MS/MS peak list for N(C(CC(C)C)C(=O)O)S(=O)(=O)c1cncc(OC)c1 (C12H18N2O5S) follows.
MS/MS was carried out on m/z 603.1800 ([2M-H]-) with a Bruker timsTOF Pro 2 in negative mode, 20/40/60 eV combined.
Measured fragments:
faint (below 5%):
108.045
moderate (5-30%):
172.007 187.018
intense (above 30% of base peak):
301.086
CCS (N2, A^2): 224.1
